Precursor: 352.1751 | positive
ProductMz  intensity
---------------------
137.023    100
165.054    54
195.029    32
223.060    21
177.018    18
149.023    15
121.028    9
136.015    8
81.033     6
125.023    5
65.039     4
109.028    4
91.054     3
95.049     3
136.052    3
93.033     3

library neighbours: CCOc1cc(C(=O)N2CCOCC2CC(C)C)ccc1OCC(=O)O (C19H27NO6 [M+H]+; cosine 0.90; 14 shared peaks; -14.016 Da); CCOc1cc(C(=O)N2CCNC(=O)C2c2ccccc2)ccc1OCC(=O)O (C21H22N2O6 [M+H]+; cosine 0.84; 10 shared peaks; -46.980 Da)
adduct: [M+H]+
formula: C18H25NO6
precursor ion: C18H26NO6+
smiles: CCOc1cc(C(=O)N(C)CC2CCCCO2)ccc1OCC(=O)O
instrument: Orbitrap ID-X
collision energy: NCE 60%
